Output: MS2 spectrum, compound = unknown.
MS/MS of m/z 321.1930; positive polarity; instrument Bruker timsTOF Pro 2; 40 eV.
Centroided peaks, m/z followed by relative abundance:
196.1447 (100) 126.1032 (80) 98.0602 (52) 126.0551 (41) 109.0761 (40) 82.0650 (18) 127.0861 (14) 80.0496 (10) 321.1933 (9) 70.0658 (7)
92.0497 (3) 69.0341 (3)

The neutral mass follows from [M+H]+ as 321.1930 - 1.0073 = 320.1857 Da.
For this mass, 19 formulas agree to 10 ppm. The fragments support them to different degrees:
C9H24N10OS +0.6 ppm, 100%
C16H24N4O3 +2.8 ppm, 100%
C10H25N8O2P +6.0 ppm, 100%
C9H21FN10O2 +7.6 ppm, 100%
C11H22F2N8O -8.6 ppm, 100%
Parsimony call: C16H24N4O3 (+2.8 ppm, RDBE 7) beats C9H24N10OS, which covers the fragments equally but needs more heteroatom kinds.
Explaining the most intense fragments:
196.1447 C10H18N3O+, loss of C6H7NO2
126.1032 C6H12N3+, loss of C10H13NO3
126.0551 C6H8NO2+, loss of C10H17N3O
109.0761 C6H9N2+, loss of C10H16N2O3
98.0602 C5H8NO+, loss of C11H17N3O2
Match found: C16H24N4O3 / CC(C)c1nc(C2CCN(C(=O)C3CCNC(=O)C3)CC2)no1
